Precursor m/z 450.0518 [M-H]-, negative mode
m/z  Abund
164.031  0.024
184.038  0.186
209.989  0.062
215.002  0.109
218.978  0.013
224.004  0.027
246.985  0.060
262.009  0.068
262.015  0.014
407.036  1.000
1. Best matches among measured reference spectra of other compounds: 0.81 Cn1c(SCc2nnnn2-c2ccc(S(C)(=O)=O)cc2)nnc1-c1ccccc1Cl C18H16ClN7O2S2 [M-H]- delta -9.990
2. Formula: C18H13ClF3N7S
3. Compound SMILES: Cn1c(SCc2nnnn2-c2ccc(C(F)(F)F)cc2)nnc1-c1ccccc1Cl
4. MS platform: Bruker timsTOF Pro 2
5. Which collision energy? stepped 20/40/60 eV
6. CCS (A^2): 196.3
